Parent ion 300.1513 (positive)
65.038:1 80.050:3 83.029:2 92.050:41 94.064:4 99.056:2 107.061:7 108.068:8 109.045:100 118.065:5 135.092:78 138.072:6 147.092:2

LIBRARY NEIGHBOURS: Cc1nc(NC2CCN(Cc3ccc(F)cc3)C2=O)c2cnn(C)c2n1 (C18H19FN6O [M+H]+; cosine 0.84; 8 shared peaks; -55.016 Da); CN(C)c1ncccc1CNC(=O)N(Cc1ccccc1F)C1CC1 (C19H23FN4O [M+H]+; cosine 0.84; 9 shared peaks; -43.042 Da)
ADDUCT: [M+H]+
FORMULA: C17H18FN3O
FRAGMENTS: 135.092 C8H11N2+; 109.045 C7H6F+; 92.050 C6H6N+
SMILES: O=C1C(NCc2ccccn2)CCN1Cc1ccc(F)cc1
INSTRUMENT: Bruker timsTOF Pro 2
COLLISION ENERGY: 40 eV
CCS: 169.7
